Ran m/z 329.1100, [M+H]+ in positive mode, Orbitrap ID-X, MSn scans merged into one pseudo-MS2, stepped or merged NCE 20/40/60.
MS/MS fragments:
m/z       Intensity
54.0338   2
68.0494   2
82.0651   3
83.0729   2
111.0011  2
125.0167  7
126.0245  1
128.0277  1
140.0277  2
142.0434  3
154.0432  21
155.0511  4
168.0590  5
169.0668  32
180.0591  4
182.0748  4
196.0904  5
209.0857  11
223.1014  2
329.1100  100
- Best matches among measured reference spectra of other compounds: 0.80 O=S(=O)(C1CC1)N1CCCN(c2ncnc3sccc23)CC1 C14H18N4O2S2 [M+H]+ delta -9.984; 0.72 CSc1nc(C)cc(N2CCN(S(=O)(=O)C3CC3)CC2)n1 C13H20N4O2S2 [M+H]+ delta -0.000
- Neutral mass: 328.1028
- Deduce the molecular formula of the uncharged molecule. C13H20N4O2S2
- State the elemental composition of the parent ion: C13H21N4O2S2+
- Unsaturation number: 6
- Molecular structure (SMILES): CSc1nccc(N2CCCN(S(=O)(=O)C3CC3)CC2)n1
